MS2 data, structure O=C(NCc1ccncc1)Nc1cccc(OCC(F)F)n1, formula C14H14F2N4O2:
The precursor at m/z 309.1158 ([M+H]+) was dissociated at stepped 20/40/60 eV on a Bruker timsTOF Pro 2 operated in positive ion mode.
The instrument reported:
**+++, > 30 %** 93.058, 135.056, 175.068
**++, 5–30 %** 80.050, 93.045, 109.077, 110.048, 309.116
**+, ≤ 5 %** 82.053, 92.050, 107.061, 201.048
CCS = 171.3
